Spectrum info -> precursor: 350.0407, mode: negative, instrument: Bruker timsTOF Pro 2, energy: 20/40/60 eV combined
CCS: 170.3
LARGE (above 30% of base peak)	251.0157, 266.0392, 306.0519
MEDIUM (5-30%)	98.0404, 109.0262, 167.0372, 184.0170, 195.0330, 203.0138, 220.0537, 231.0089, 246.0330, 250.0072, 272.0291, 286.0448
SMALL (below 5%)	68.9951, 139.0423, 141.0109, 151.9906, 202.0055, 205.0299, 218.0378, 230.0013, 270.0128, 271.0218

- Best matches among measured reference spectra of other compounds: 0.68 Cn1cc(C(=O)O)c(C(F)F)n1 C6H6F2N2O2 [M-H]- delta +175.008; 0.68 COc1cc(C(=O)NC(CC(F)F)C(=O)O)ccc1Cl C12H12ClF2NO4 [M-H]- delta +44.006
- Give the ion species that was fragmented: [M-H]-
- what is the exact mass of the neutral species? 351.0485
- Molecular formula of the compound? C14H13ClF3NO4
- Formula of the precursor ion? C14H12ClF3NO4-
- Tentative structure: N1(C(=O)c2ccc(Cl)c(OC)c2)CCC(C(=O)O)(C(F)(F)F)C1
